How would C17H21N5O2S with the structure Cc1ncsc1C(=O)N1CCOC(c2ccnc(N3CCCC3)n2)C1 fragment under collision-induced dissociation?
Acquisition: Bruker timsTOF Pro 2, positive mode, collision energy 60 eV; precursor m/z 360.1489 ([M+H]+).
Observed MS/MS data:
70.996 ... 6
98.007 ... 28 C4H4NS+
108.057 ... 11 C5H6N3+
122.072 ... 4 C6H8N3+
125.018 ... 4 C5H5N2S+
126.001 ... 100 C5H4NOS+
136.051 ... 3 C6H6N3O+
138.067 ... 2 C6H8N3O+
150.067 ... 31 C7H8N3O+
150.103 ... 2 C8H12N3+
169.044 ... 8 C7H9N2OS+
178.098 ... 7 C9H12N3O+
190.098 ... 8 C10H12N3O+
192.114 ... 11 C10H14N3O+
CCS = 185.2
